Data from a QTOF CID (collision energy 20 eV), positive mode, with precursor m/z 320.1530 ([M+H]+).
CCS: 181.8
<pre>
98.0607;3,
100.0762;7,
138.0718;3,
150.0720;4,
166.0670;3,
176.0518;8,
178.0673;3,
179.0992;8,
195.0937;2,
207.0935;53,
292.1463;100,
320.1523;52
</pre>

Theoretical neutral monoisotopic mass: 319.1445. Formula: C15H18FN5O2. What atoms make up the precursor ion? C15H19FN5O2+. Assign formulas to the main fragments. 100.0762 C5H10NO+. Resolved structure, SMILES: Cc1cc(F)ccc1-n1cc(C(=O)NCC2CNCCO2)nn1. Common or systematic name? 1-(4-fluoro-2-methylphenyl)-N-[(morpholin-2-yl)methyl]-1H-1,2,3-triazole-4-carboxamide.
